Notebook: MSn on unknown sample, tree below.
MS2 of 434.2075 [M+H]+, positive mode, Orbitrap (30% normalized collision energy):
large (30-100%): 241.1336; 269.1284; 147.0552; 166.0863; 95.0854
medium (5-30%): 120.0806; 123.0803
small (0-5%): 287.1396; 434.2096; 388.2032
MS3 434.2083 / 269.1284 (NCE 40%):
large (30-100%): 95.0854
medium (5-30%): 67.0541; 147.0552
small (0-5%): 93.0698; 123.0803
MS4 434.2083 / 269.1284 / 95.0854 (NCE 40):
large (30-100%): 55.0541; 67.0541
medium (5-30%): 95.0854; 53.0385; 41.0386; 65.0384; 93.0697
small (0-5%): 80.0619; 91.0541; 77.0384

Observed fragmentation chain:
C25H28N3O4+, minus C9H11NO2 gives C16H17N2O2+, minus C9H6N2O2 gives C7H11+
- Assigned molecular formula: C25H27N3O4
- Name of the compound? N-()trans-4-)(4-oxoquinazolin-3(4H)-yl)methyl(cyclohexylcarbonyl)-L-phenylalanine
- Give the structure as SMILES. O=C(NC(Cc1ccccc1)C(=O)O)C1CCC(Cn2cnc3ccccc3c2=O)CC1
